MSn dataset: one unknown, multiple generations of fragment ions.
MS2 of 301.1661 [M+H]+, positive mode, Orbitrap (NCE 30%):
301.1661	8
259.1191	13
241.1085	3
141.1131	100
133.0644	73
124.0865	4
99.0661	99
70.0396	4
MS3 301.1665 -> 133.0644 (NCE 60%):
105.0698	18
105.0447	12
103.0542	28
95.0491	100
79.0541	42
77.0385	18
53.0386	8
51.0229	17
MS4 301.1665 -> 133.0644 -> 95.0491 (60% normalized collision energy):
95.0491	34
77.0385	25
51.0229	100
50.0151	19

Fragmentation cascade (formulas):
C16H21N4O2+ -(C7H12N4O)-> C9H9O+ -(C3H2)-> C6H7O+
1. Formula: C16H20N4O2
2. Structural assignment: CC(C)n1cnnc1CNC(=O)C1CCOc2ccccc21
